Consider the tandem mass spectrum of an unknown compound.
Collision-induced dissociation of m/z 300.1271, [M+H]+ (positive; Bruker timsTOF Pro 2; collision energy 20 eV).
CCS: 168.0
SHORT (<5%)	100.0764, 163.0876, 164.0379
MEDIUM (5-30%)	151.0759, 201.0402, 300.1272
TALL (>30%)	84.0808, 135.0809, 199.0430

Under [M+H]+, neutral M equals 300.1271 - 1.0073 = 299.1198 Da.
formula_candidates=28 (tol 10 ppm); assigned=C14H21NO4S; error=+2.3 ppm; rdbe=5
Can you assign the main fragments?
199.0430 C9H11O3S+, loss of C5H11NO
164.0379 C5H10NO3S+, loss of C9H12O
135.0809 C9H11O+, loss of C5H11NO3S
84.0808 C5H10N+, loss of C9H12O4S
The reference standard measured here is 4-methoxy-2,5-dimethyl-N-[(oxolan-2-yl)methyl]benzene-1-sulfonamide, C14H21NO4S, COc1cc(C)c(S(=O)(=O)NCC2CCCO2)cc1C.
